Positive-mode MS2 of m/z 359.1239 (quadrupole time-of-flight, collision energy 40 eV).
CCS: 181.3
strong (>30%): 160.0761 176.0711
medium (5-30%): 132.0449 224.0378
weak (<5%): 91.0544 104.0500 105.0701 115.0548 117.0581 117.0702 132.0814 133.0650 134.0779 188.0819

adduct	[M+H]+
neutral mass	358.1163
candidate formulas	C10H19F5N2O6 (+0.8 ppm), C16H20F2N2O3S (+1.0 ppm), C10H16FN10O2P (-3.7 ppm), C17H19N4O3P (-8.0 ppm), C21H20ClFO2 (+8.5 ppm); 100 CHNOPSFCl formulas within 10 ppm
formula	C16H20F2N2O3S
fragments	224.0378 C10H10NO3S+, 160.0761 C10H10NO+, 132.0449 C8H6NO+
smiles	CC1CN(S(=O)(=O)c2ccc(N3CCCC3=O)cc2)CCC1(F)F
